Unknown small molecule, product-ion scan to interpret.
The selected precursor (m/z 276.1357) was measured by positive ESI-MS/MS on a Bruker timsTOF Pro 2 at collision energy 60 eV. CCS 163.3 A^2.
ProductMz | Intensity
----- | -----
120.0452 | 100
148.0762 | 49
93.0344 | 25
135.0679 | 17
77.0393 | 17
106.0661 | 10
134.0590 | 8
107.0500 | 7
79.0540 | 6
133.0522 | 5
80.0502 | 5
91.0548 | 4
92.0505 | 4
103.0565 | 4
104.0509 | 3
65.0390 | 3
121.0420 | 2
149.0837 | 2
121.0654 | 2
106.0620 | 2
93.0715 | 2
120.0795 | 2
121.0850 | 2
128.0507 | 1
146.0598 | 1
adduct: [M+H]+
formula: C14H17N3O3
smiles: C=CCNC(=O)NC(=O)CN1CCOc2ccccc21
